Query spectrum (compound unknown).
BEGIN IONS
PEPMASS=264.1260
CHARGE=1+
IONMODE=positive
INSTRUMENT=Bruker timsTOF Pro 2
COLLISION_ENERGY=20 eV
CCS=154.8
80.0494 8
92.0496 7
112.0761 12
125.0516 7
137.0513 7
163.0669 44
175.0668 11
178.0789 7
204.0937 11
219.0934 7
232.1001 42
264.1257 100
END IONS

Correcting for [M+H]+, the parent compound comes out at 264.1260 - 1.0073 = 263.1187 Da.
Formula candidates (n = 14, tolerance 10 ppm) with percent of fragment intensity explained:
C11H21NO4S -1.5 ppm, 80%
C12H14FN5O +1.8 ppm, 100%
C9H15F2N5O2 -2.5 ppm, 62%
C10H19FN3O2P -4.4 ppm, 25%
C7H17N7O2S +8.7 ppm, 54%
Best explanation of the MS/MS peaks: C12H14FN5O (+1.8 ppm, RDBE 8).
Observed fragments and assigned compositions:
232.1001 C11H11FN5+, loss of methanol (CH4O)
175.0668 C10H8FN2+, loss of C2H7N3O
163.0669 C9H8FN2+, loss of C3H7N3O
137.0513 C7H6FN2+, loss of C5H9N3O
125.0516 C6H6FN2+, loss of C6H9N3O
80.0494 C5H6N+, loss of C7H9FN4O
Substructure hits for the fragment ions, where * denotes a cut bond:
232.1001 *C1CN(c2ncccc2F)CC1c1c[nH]nn1
163.0669 *C1CN(c2ncccc2F)CC1*
137.0513 *CN(C*)c1ncccc1F
80.0494 *c1cccnc1*
Top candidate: 3-fluoro-2-[(3S,4S)-3-methoxy-4-(1H-1,2,3-triazol-4-yl)pyrrolidin-1-yl]pyridine, C12H14FN5O, SMILES COC1CN(c2ncccc2F)CC1c1c[nH]nn1
